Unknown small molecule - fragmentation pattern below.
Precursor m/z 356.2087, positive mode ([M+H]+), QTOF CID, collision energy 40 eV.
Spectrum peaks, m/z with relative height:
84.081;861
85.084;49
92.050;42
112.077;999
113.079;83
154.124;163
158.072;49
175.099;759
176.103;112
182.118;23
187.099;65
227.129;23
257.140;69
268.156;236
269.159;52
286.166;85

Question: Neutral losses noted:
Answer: C4H8O2 (C4H8O2) to 268.156
Question: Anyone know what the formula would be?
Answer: C19H25N5O2
Question: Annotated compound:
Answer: 1-butanoyl-N-{1-[(pyridin-2-yl)methyl]-1H-pyrazol-4-yl}piperidine-3-carboxamide
Question: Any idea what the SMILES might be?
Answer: CCCC(=O)N1CCCC(C(=O)Nc2cnn(Cc3ccccn3)c2)C1
